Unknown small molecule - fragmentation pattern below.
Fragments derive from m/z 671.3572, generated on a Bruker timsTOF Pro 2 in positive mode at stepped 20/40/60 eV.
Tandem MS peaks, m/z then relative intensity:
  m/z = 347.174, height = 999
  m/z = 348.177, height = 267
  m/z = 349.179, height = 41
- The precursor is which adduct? [2M+Na]+
- Neutral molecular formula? C20H24N2O2
- Propose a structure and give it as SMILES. CC1(c2ccccc2)CCCN(C(=O)CCn2ccccc2=O)C1
